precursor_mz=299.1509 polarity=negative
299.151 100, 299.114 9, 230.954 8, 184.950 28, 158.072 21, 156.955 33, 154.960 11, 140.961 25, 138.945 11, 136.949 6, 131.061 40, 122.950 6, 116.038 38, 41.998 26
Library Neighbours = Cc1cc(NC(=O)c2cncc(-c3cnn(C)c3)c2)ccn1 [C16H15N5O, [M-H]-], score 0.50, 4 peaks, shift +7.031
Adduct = [M-H]-
Formula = C16H20N4O2
Groups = amide, alcohol, pyridine, pyrazole
Smiles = n1cc(-c2cncc(C(=O)NC3CCC(O)CC3)c2)cn1C
Instrument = Orbitrap ID-X, MSn scans merged into one pseudo-MS2
Collision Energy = merged NCE 20/30/40/60
